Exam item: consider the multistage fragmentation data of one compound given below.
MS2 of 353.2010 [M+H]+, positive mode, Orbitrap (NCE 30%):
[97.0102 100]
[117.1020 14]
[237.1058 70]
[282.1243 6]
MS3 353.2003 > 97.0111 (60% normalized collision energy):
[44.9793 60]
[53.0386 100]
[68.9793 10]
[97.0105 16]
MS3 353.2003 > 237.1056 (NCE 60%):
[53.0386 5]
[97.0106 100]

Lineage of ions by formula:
C17H29N4O2S+ -(C12H24N4O2)-> C5H5S+
C17H29N4O2S+ -(C5H12N2O)-> C12H17N2OS+
formula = C17H28N4O2S
smiles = CC(NC(=O)NCC1CCN(Cc2cccs2)CC1)C(=O)N(C)C
